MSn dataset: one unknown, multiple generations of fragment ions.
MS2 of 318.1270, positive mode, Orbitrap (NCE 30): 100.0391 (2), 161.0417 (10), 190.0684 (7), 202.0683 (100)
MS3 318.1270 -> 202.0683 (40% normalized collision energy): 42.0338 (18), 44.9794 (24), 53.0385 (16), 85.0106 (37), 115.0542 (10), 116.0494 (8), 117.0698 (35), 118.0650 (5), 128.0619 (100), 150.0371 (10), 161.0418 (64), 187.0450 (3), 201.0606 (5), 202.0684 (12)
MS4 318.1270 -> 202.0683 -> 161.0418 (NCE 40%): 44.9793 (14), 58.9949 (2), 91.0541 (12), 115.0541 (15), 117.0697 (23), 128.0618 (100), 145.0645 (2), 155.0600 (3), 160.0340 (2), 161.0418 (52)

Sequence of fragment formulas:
C16H20N3O2S+ -(C4H8N2O2)-> C12H12NS+ -(C2H3N)-> C10H9S+
1. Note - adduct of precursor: [M+H]+
2. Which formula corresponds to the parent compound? C16H19N3O2S
3. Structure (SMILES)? N(Cc1sc(-c2ccccc2C)nc1C)C(=O)CNC(C)=O
